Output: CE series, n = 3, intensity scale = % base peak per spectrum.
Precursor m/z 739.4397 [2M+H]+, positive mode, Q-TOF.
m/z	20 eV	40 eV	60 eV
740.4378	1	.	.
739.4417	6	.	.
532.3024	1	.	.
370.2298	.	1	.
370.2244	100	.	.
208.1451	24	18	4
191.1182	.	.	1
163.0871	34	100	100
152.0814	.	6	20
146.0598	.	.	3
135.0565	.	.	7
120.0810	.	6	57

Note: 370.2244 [C20H28N5O2+] is the top peak at low CE, replaced by 163.0871 [C9H11N2O+] once the energy is high.
FRAGMENTS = 370.2244 C20H28N5O2+; 208.1451 C11H18N3O+; 163.0871 C9H11N2O+; 152.0814 C7H10N3O+; 120.0810 C8H10N+
FORMULA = C20H27N5O2
SMILES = CC(NC(=O)c1cc(C2CC2)nn1C(C)(C)C)c1ccc(NC(N)=O)cc1
